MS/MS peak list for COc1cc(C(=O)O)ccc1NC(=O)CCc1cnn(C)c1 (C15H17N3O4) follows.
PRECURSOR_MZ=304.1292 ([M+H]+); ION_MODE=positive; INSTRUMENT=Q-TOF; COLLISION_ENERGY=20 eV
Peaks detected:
big peaks (30-100%): m/z 95.061 [C5H7N2+],150.056 [C8H8NO2+],304.130 [C15H18N3O4+]
mid-size peaks (5-30%): m/z 137.072 [C7H9N2O+],168.067 [C8H10NO3+],286.119 [C15H16N3O3+]
CCS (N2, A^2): 183.8
